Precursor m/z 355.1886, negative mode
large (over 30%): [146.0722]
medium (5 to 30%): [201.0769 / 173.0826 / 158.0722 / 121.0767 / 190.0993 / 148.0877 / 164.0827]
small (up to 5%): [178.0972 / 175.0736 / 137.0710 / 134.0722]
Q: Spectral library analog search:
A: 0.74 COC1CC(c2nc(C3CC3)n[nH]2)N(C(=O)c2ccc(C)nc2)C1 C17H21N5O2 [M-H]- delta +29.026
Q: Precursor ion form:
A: [M-H]-
Q: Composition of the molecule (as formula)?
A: C18H24N6O2
Q: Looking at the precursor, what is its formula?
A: C18H23N6O2-
Q: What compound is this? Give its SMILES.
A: CCc1nnc(C)cc1C(=O)N1CC(OC)CC1c1nc(C2CC2)n[nH]1
Q: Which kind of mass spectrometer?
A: Bruker timsTOF Pro 2
Q: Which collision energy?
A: 40 eV
Q: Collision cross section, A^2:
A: 198.9
